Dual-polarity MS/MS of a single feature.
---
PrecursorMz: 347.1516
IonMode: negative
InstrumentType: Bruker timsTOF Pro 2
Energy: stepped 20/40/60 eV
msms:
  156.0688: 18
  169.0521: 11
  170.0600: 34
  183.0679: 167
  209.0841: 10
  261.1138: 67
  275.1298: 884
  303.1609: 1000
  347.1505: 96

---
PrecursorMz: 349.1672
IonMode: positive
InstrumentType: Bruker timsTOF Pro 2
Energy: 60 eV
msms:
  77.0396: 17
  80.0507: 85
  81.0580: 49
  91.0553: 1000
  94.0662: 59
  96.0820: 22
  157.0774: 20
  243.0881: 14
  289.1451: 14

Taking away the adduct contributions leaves 348.1589 from 347.1516 as [M-H]-, 348.1599 from 349.1672 as [M+H]+.
Best-fit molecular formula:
C20H20N4O2
Fragment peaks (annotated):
from the [M+H]+ precursor, 91.0553 C7H7+
In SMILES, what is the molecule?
CC(C)c1nc(C=Cc2cnn(Cc3ccccc3)c2)ncc1C(=O)O
